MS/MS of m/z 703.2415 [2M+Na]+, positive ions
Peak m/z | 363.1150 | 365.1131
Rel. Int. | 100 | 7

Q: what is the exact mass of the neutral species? 340.1257
Which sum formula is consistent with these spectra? C16H21FN2O3S
MS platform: Bruker timsTOF Pro 2
Which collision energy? 40 eV
Collision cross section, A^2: 253.9
